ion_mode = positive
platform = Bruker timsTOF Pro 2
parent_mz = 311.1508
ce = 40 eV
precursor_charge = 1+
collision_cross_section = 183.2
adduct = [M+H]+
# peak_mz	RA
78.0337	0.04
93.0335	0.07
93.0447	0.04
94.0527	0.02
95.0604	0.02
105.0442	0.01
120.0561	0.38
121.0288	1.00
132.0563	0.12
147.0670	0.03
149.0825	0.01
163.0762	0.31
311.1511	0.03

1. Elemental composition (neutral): C17H18N4O2
2. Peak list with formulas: 163.0762 C10H11O2+; 121.0288 C7H5O2+; 120.0561 C6H6N3+
3. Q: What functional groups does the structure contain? amide; benzene ring; pyridine
4. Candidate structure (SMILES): CCCOc1ccc(C(=O)NCc2nnc3ccccn23)cc1
5. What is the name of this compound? 4-propoxy-N-({[1,2,4]triazolo[4,3-a]pyridin-3-yl}methyl)benzamide
